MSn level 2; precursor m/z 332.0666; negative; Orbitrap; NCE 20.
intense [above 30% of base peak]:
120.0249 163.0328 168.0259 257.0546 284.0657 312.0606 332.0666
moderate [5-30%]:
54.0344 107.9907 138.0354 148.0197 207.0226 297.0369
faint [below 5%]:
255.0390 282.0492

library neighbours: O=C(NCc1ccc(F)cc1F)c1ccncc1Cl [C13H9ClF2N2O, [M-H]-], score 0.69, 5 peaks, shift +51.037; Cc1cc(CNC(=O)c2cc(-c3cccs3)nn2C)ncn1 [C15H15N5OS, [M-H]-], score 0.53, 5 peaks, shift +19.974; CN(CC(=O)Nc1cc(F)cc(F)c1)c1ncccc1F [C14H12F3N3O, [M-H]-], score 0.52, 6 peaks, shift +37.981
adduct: [M-H]-
neutral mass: 333.0747
candidate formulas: C11H8FN9O3 (+1.4 ppm), C18H14ClF2NO (+2.0 ppm), C16H13F2N3OS (-2.6 ppm), C9H19NO10S (+2.7 ppm), C11H16F4NO4P (-4.3 ppm); 44 CHNOPSFCl formulas within 5 ppm
formula: C16H13F2N3OS
fragments: 312.0606 C16H11FN3OS-, 297.0369 C15H8FN3OS-, 284.0657 C15H11FN3S-, 163.0328 C8H7N2S-, 120.0249 C7H3FN-
neutral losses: FH (hydrogen fluoride) to 312.0606
smiles: Cn1nc(-c2cccs2)cc1C(=O)NCc1ccc(F)cc1F
